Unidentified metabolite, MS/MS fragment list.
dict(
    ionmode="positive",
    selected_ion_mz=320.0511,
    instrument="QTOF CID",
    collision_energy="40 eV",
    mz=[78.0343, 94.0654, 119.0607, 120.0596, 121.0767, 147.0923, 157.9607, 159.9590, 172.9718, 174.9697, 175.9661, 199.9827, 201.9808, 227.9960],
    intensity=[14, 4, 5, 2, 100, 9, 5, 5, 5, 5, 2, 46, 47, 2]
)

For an [M+H]+ ion, the uncharged species has mass 320.0511 - 1.0073 = 319.0438 Da.
The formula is C13H14BrN5 (+1.8 ppm, RDBE 9).
Interpreting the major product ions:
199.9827 C6H7BrN3+, loss of C7H8N2
147.0923 C9H11N2+, loss of C4H4BrN3
121.0767 C7H9N2+, loss of C6H6BrN3
119.0607 C7H7N2+, loss of C6H8BrN3
78.0343 C5H4N+, loss of C8H11BrN4
Correct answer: Brc1cnc(N2CCN(c3ccccn3)CC2)nc1 with formula C13H14BrN5
